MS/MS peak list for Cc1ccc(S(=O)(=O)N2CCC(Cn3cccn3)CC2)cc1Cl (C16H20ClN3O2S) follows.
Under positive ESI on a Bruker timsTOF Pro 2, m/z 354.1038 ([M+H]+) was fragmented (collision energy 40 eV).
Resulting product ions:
M (5 to 30%) at m/z 153.022 97.089 218.004.
S (over 30%) at m/z 125.016 286.067 188.978.
